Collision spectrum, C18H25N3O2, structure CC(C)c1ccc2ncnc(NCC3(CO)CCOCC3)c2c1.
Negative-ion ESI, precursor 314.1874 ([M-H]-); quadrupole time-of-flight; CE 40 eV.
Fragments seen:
83.050 (0.04)
113.061 (0.17)
159.093 (0.03)
170.072 (0.04)
171.081 (0.07)
186.104 (1.00)
314.187 (0.09)
Collision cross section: 181.8
